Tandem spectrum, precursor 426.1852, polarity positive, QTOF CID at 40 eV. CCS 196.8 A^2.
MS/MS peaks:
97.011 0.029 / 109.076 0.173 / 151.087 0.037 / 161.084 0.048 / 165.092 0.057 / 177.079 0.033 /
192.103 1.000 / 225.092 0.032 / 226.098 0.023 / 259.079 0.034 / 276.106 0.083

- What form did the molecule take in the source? [M+H]+
- Enter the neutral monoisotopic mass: 425.1773
- Write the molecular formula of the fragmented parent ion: C23H28N3O3S+
- Assign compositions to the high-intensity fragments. 276.106 C15H18NO2S+, 192.103 C11H14NO2+, 109.076 C6H9N2+
- Peak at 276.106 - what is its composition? C15H18NO2S+
- Single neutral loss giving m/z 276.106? C8H10N2O
- Elemental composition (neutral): C23H27N3O3S
- Number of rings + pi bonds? 12
- What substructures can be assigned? amide; methoxy; benzene ring; thiophene; pyrazole
- SMILES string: COc1cc2c(cc1OC)C(c1cccs1)N(C(=O)CCc1cn(C)nc1C)CC2
